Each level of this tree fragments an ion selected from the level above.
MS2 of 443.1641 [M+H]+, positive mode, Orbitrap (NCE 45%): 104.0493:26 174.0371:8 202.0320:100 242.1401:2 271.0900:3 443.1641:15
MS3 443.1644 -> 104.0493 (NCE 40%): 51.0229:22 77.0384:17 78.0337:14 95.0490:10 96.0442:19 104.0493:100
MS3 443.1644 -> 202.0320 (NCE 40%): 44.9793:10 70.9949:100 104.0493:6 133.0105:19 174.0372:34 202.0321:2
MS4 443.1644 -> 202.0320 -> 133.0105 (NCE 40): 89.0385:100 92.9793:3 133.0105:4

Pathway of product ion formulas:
C24H23N6OS+ -(C13H15N5)-> C11H8NOS+
Question: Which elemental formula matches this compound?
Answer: C24H22N6OS
Question: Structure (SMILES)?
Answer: Cc1nc(-c2ccccc2)sc1C(=O)N1CCN(c2ccc(-c3ccncc3)nn2)CC1
